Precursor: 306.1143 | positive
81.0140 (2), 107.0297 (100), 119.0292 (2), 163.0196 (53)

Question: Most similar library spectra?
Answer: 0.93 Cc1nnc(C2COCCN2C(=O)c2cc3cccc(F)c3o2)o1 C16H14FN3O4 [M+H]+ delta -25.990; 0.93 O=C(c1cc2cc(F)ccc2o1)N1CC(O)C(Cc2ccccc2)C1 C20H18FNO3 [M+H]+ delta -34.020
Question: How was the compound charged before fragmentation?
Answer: [M+H]+
Question: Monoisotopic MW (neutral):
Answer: 305.1063
Question: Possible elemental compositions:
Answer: C11H19F4NO2S (-0.8 ppm), C16H16FNO4 (+2.3 ppm), C19H15NO3 (+6.0 ppm), C11H16F5NO3 (+6.5 ppm), C17H17F2NS (+6.7 ppm); 42 CHNOPSFCl formulas within 10 ppm
Question: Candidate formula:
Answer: C16H16FNO4
Question: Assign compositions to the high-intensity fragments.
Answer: 163.0196 C9H4FO2+; 107.0297 C7H4F+
Question: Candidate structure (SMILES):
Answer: CC(CN(C(=O)c1cc2cc(F)ccc2o1)C1CC1)C(=O)O
Question: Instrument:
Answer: Bruker timsTOF Pro 2
Question: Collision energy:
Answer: 60 eV
Question: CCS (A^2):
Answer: 166.9
